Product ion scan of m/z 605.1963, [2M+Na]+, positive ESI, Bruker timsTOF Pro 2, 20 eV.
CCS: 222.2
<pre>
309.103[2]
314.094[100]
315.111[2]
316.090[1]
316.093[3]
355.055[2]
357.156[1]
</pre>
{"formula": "C14H17N3O2S", "fragments": "314.094 C14H17N3NaO2S+", "rdbe": "8"}
